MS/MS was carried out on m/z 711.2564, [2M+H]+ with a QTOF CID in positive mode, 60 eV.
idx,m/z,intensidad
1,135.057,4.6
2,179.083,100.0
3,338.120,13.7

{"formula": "C15H16F3N5O2", "smiles": "CC1Cc2c(C(=O)NCc3ncc(C(F)(F)F)cn3)n[nH]c2C(C)O1"}
